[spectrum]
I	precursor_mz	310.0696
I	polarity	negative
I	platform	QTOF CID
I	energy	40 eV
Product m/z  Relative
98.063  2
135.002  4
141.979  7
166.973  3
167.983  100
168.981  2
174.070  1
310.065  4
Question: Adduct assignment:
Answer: [M-H]-
Question: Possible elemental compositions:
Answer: C10H18NO8P (-0.4 ppm), C13H17N3O2S2 (+2.1 ppm), C11H14N5O4P (-4.7 ppm), C12H14ClN5O3 (-5.3 ppm), C9H17N3O7S (-5.9 ppm); 59 CHNOPSFCl formulas within 10 ppm
Question: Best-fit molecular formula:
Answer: C13H17N3O2S2
Question: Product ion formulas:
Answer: 167.983 C6H4N2S2-, 141.979 C5H4NS2-
Question: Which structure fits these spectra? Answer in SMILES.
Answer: Cc1cc2sc(NC(=O)N3CCC(C(C)O)C3)nc2s1
